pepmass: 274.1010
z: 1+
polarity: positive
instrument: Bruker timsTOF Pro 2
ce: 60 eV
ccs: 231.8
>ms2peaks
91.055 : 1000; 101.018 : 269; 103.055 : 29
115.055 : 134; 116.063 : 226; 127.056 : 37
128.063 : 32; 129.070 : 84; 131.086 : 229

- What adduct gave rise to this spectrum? [M+H]+
- Monoisotopic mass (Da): 273.0936
- formula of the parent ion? C14H16N3OS+
- Peak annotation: 131.086 C10H11+, 129.070 C10H9+, 128.063 C10H8+, 127.056 C10H7+, 116.063 C9H8+, 115.055 C9H7+, 101.018 C3H5N2S+, 91.055 C7H7+
- Composition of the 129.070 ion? C10H9+
- Precursor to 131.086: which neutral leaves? C4H5N3OS
- Notable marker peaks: 91.055 = benzyl/tropylium
- Provide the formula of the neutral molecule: C14H15N3OS
- Ring/double-bond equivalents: 9
- Functional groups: urea; benzene ring; thiazole
- Any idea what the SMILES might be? O=C(Nc1nccs1)NC1CCCc2ccccc21
- Substance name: 1-(1,2,3,4-tetrahydronaphthalen-1-yl)-3-(1,3-thiazol-2-yl)urea
